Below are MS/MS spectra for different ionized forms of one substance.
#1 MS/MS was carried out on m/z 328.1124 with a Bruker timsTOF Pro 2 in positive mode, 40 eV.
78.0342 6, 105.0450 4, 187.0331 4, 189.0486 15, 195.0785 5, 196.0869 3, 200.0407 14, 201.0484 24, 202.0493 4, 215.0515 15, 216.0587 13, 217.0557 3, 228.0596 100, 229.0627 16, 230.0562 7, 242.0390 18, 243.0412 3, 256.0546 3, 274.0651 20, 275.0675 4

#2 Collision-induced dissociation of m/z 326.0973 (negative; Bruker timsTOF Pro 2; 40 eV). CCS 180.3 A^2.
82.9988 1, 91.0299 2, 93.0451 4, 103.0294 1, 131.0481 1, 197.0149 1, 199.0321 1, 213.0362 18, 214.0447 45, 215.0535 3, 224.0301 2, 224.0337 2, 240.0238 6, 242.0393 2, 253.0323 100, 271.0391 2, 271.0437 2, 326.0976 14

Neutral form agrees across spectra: 327.1051 from 328.1124 as [M+H]+, 327.1046 from 326.0973 as [M-H]-.
Formula	C17H17N3O2S
Fragments	from the [M+H]+ precursor, 274.0651 C13H12N3O2S+, 242.0390 C12H8N3OS+, 228.0596 C12H10N3S+, 201.0484 C11H9N2S+, 200.0407 C11H8N2S+
Smiles	O=C(COCC1CC1)Nc1c(-c2cccs2)nc2ccccn12
Name	2-(cyclopropylmethoxy)-N-[2-(thiophen-2-yl)imidazo[1,2-a]pyridin-3-yl]acetamide
